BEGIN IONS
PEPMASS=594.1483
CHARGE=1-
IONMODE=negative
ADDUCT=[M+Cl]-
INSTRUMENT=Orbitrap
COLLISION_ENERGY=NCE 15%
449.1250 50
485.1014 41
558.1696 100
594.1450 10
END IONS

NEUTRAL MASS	559.1786
CANDIDATE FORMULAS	C30H27ClFN5O3 (+0.5 ppm), C28H23F2N7O4 (+1.7 ppm), C25H36Cl2FN5S2 (+2.8 ppm), C26H33Cl2F2N3O4 (-4.9 ppm); 273 CHNOPSFCl formulas within 5 ppm
FORMULA	C30H27ClFN5O3
SMILES	CC#CC(=NOCC1COCCN1)c1ccc2ncnc(Nc3ccc(OCc4cccc(F)c4)c(Cl)c3)c2c1
NAME	Epertinib
